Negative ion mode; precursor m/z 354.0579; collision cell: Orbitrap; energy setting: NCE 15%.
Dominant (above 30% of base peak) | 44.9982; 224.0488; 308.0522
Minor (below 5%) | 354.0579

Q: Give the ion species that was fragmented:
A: [M+HCOO]-
Q: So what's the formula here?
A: C15H16ClNO2S
Q: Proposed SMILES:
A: C(NC(=O)CCc1cccc(Cl)c1)C(O)c1cccs1
